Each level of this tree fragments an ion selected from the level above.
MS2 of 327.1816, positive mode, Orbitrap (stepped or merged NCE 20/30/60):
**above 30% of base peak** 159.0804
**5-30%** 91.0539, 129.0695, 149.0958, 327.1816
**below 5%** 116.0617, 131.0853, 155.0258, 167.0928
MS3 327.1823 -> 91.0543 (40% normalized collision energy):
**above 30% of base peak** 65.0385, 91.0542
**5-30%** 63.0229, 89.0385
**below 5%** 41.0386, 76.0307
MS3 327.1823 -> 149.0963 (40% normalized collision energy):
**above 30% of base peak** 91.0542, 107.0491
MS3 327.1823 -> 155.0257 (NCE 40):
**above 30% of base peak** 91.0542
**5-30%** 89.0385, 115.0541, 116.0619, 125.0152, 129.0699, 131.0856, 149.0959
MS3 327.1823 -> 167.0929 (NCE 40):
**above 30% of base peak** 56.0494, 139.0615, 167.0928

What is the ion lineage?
C18H23N4O2+ -(C11H16N4O2)-> C7H7+
C18H23N4O2+ -(C11H12O)-> C7H11N4O+
Question: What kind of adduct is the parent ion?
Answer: [M+H]+
Question: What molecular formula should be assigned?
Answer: C18H22N4O2
Question: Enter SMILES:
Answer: O=C(c1ccc2c(c1)CCCC2)N1CCCCC1c1nc(=O)[nH][nH]1
